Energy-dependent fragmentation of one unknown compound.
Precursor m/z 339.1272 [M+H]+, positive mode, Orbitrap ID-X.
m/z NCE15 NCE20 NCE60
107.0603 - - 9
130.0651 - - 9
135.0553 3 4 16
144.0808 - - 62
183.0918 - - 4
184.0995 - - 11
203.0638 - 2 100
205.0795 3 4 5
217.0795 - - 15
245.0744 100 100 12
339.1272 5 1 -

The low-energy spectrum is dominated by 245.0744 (C13H13N2OS+), the high-energy spectrum by 203.0638 (C11H11N2S+).
FRAGMENTS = 245.0744 C13H13N2OS+, 217.0795 C12H13N2S+, 203.0638 C11H11N2S+, 135.0553 C7H7N2O+
FORMULA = C18H18N4OS
SMILES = Cc1nc(SCC(=O)Nc2ccccn2)n(-c2ccccc2)c1C
